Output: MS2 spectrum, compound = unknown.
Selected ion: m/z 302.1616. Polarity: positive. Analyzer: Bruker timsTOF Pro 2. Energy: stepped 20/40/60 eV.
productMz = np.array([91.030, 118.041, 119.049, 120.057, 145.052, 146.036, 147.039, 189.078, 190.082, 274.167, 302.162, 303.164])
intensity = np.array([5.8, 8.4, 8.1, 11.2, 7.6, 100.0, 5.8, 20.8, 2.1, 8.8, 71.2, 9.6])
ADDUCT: [M+H]+
FORMULA: C15H19N5O2
SMILES: CC(C)CC1C(=O)NCCN1C(=O)c1cnc2cccnn12
NAME: 4-{imidazo[1,2-b]pyridazine-3-carbonyl}-3-(2-methylpropyl)piperazin-2-one
